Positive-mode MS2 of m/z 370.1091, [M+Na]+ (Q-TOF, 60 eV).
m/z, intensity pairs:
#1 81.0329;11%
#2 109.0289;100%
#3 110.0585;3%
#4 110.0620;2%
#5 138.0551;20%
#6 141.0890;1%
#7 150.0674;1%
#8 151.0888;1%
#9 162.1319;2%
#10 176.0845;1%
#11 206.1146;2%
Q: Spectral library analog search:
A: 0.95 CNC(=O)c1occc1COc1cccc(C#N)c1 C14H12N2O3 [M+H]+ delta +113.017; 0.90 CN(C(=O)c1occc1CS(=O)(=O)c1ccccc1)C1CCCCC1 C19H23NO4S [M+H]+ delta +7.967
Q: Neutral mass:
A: 347.1191
Q: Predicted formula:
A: C18H21NO4S
Q: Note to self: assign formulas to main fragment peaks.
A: 138.0551 C7H8NO2+, 110.0585 C4H9NNaO+, 109.0289 C6H5O2+, 81.0329 C5H5O+
Q: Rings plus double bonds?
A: 9
Q: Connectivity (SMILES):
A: CN(C(=O)c1occc1CS(=O)(=O)c1ccccc1)C1CCCC1
